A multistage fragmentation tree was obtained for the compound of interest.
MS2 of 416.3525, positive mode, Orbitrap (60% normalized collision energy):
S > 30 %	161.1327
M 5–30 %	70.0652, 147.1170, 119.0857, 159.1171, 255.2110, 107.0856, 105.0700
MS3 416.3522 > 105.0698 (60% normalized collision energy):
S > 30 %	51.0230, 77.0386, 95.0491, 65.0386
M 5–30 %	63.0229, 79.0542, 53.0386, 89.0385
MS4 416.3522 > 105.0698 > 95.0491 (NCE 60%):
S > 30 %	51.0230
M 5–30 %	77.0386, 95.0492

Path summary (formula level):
C27H46NO2+ -(C19H37NO2)-> C8H9+
Fragmented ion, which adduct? [M+H]+. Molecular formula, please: C27H45NO2. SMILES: CC1CCC2(NC1)OC1CC3C4CCC5CC(O)CCC5(C)C4CCC3(C)C1C2C. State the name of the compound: Tomatidine.
